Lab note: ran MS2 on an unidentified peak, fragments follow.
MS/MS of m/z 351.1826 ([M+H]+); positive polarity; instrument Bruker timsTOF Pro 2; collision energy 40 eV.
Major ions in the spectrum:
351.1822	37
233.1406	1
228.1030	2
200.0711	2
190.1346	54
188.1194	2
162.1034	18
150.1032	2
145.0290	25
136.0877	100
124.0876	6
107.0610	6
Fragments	190.1346 C11H16N3+; 162.1034 C9H12N3+; 145.0290 C9H5O2+; 136.0877 C7H10N3+; 107.0610 C6H7N2+
Formula	C20H22N4O2
Rdbe	12
Smiles	Cc1cc(N2CCC(NC(=O)c3cc4ccccc4o3)CC2)nc(C)n1
